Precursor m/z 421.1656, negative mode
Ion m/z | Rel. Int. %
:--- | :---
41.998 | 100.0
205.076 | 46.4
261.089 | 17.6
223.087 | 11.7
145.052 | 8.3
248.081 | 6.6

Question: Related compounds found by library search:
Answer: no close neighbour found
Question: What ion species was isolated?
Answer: [M-H]-
Question: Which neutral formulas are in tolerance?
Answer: C23H28F2O3S (+0.4 ppm), C20H29F3O4S (-2.3 ppm), C20H26F4O5 (+2.9 ppm), C26H22N4O2 (-3.3 ppm); 84 CHNOPSFCl formulas within 5 ppm
Question: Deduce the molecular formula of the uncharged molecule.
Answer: C26H22N4O2
Question: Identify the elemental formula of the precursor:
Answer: C26H21N4O2-
Question: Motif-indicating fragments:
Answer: 41.998 = cyanate
Question: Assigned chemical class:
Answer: Quinolines and derivatives
Question: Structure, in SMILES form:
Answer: COc1ccc2[nH]cc(CCNC(=O)c3cc(-c4ccccn4)nc4ccccc34)c2c1
Question: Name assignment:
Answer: N-[2-(5-METHOXY-1H-INDOL-3-YL)ETHYL]-2-(PYRIDIN-2-YL)QUINOLINE-4-CARBOXAMIDE
Question: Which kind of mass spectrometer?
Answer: Orbitrap ID-X
Question: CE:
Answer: 45% (normalized)
